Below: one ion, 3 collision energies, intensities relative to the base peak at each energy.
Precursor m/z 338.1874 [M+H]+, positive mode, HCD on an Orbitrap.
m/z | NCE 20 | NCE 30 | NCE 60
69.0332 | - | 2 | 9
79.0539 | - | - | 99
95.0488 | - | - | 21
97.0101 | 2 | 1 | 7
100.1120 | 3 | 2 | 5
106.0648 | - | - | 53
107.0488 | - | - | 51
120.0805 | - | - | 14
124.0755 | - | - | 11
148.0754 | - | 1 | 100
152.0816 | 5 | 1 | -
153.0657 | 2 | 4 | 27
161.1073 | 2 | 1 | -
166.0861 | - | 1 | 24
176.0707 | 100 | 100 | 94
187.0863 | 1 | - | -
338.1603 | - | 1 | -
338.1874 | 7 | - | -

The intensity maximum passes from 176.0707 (C10H10NO2+) at low energy to 148.0754 (C9H10NO+) at high energy.
- Provide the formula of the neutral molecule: C20H23N3O2
- Candidate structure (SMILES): CC(=O)Nc1cc(C(=O)N2CCN(c3ccccc3)CC2)ccc1C
